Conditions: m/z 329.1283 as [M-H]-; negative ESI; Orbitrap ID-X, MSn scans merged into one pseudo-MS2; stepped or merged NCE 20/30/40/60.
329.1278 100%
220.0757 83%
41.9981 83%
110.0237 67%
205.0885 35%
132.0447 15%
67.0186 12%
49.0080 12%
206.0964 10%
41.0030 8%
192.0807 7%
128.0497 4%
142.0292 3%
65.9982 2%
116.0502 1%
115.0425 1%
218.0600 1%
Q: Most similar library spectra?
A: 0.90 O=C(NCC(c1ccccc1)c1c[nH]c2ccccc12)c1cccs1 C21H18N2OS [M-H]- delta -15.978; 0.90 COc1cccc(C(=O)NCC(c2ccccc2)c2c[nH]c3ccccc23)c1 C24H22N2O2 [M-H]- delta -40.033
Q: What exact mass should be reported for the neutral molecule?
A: 330.1368
Q: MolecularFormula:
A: C21H18N2O2
Q: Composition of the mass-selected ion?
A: C21H17N2O2-
Q: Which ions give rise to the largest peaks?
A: 205.0885 C15H11N-, 110.0237 C5H4NO2-, 67.0186 C4H3O-, 49.0080 C4H-, 41.9981 CNO-
Q: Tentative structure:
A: c1ccccc1C(CNC(=O)c1ccco1)c1c[nH]c2ccccc12
